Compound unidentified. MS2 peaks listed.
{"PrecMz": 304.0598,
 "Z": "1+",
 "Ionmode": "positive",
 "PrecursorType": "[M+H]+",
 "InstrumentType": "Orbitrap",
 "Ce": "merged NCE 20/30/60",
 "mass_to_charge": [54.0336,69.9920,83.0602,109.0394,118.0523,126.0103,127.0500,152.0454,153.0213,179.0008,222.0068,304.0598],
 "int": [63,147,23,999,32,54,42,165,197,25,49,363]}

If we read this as [M+H]+, the neutral should be 304.0598 - 1.0073 = 303.0525 Da.
Within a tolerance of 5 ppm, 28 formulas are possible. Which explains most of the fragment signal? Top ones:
C13H10ClN5O2 +0.7 ppm, 100%
C8H7F2N7O4 -0.8 ppm, 100%
C12H10N5O3P +1.3 ppm, 100%
C11H6FN7O3 +3.0 ppm, 100%
Fragments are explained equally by C13H10ClN5O2 and C8H7F2N7O4; identified formula C13H10ClN5O2 (+0.7 ppm, RDBE 11).
Proposed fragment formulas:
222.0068 C9H5ClN3O2+, loss of C4H6N2
153.0213 C7H6ClN2+, loss of C6H5N3O2
118.0523 C7H6N2+, loss of C6H5ClN3O2
109.0394 C5H5N2O+, loss of C8H6ClN3O
Fragment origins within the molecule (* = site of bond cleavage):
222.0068 *C(=O)Nc1nnc(-c2ccccc2Cl)o1
109.0394 *C(=O)c1ccnn1C
Final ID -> Cn1nccc1C(=O)Nc1nnc(-c2ccccc2Cl)o1 | C13H10ClN5O2
